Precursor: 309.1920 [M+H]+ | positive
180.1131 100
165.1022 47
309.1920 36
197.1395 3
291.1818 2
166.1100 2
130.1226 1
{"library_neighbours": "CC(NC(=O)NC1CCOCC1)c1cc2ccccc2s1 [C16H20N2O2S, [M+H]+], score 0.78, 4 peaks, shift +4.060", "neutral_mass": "308.1848", "candidate_formulas": "C13H26F2N4S (+0.3 ppm), C15H24N4O3 (-0.4 ppm), C14H28O7 (+4.0 ppm), C12H25FN4O4 (-4.1 ppm); 7 CHNOPSFCl formulas within 5 ppm", "formula": "C15H24N4O3", "precursor_ion": "C15H25N4O3+", "smiles": "CCNC(=O)N1CCCCC1c1nnc(C2CCOCC2)o1", "instrument": "Orbitrap ID-X", "collision_energy": "NCE 20"}
